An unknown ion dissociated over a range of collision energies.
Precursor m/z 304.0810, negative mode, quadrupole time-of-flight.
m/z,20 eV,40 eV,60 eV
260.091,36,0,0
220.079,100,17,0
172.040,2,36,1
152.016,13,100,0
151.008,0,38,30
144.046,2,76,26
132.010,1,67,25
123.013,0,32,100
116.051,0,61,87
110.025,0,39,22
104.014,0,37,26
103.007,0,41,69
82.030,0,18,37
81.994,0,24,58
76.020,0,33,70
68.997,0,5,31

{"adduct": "[M-H]-", "fragments": "260.091 C12H13F3NO2-, 172.040 C10H6NO2-, 132.010 C7H2NO2-, 110.025 C5H4NO2-, 68.997 CF3-", "formula": "C13H14F3NO4", "smiles": "O=C(O)c1coc(C(=O)N(CC2CCC2)CC(F)(F)F)c1"}
